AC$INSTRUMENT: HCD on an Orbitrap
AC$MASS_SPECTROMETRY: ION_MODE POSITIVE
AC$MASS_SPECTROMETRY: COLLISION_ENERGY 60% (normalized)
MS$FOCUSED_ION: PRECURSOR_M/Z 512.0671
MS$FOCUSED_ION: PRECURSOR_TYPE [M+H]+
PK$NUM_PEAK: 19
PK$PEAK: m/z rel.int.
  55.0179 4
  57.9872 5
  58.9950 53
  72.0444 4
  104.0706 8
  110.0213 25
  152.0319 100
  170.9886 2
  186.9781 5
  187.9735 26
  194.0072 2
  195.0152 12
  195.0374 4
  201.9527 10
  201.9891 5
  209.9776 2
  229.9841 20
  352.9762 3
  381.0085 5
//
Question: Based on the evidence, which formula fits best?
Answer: C19H18ClF4N3O5S
Question: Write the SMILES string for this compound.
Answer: COC(=O)CCNC(=O)C(C)Sc1cc(-n2c(=O)cc(C(F)(F)F)n(C)c2=O)c(F)cc1Cl
Question: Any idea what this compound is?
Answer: Tiafenacil
